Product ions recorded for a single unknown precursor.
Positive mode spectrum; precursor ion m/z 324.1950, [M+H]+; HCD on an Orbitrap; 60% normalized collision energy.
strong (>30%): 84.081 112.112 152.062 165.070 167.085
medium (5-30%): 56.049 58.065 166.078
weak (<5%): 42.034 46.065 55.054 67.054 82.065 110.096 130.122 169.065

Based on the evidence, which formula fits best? C21H25NO2
Class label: Benzenoids > Benzene and substituted derivatives > Diphenylmethanes
Molecule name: piperidolate
Identify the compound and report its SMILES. CCN1CCCC(OC(=O)C(c2ccccc2)c2ccccc2)C1
